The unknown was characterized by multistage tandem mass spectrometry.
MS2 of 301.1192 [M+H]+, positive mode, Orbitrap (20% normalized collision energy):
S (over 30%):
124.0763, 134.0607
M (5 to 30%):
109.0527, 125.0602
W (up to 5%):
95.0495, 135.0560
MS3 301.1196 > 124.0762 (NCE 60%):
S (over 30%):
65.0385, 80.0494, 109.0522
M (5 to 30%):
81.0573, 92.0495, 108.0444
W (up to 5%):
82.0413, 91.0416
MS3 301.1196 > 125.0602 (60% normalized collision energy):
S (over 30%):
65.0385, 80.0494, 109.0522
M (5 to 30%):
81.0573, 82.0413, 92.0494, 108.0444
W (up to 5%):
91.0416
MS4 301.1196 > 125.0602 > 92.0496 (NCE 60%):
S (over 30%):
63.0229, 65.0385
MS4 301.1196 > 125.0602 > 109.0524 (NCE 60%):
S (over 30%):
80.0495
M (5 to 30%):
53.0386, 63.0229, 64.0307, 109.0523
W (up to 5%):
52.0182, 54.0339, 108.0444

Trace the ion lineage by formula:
C16H17N2O4+ -(C9H7NO3)-> C7H10NO+
1. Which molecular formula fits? C16H16N2O4
2. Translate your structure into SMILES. COc1ccc(C=NOC(=O)Nc2ccccc2OC)cc1
